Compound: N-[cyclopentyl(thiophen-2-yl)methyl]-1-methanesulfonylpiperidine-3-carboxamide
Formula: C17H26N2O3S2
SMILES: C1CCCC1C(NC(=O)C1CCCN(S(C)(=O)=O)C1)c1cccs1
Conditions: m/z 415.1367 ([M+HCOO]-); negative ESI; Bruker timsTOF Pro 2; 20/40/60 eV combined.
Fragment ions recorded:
82.997: 12 / 207.150: 6 / 262.126: 6 / 291.154: 47 / 369.132: 100
CCS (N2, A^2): 196.2
